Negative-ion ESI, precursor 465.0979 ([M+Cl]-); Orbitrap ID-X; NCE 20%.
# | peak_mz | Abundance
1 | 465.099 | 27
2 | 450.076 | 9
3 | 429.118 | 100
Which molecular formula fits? C20H22ClF3N2O3. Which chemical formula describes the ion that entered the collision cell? C20H22Cl2F3N2O3-. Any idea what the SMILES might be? CCOc1cccc(OCCN(C)C)c1C(=O)Nc1ccc(Cl)c(C(F)(F)F)c1.
